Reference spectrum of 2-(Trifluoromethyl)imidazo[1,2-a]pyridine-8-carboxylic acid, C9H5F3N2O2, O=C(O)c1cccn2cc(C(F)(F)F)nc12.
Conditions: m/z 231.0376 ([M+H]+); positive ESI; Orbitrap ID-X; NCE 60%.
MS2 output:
Mass & height & Ion \\
76.018 & 3 &  \\
96.024 & 6 &  \\
112.039 & 16 &  \\
114.035 & 6 &  \\
138.015 & 4 &  \\
140.031 & 3 &  \\
156.026 & 3 &  \\
165.026 & 26 & C8H3F2N2+ \\
183.036 & 18 & C8H5F2N2O+ \\
185.032 & 100 & C8H4F3N2+ \\
203.043 & 5 & C8H6F3N2O+ \\
231.037 & 18 & C9H6F3N2O2+ \\
